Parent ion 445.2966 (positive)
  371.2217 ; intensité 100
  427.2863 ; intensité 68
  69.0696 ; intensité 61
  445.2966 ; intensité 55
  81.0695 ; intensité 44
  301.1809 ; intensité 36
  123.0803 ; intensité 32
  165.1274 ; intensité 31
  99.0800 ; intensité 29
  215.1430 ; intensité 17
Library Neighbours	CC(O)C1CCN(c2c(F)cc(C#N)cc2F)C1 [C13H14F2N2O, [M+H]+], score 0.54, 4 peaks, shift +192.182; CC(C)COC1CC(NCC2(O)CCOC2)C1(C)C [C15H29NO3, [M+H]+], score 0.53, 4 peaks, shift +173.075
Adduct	[M+H-2H2O]+
Neutral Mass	480.3087
Formula	C27H44O7
Fragments	427.2863 C27H39O4+, 371.2217 C23H31O4+, 69.0696 C5H9+
Rdbe	6
Class	Steroids and steroid derivatives / Bile acids, alcohols and derivatives
Np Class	Terpenoids > Steroids > Ecdysteroids
Smiles	CC(C)(O)CCC(O)C(C)(O)C1CCC2(O)C3=CC(=O)C4CC(O)C(O)CC4(C)C3CCC12C
Name	20-HYDROXYECDYSONE
Instrument	Orbitrap ID-X, MSn scans merged into one pseudo-MS2
Collision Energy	stepped or merged NCE 20/30/40/60
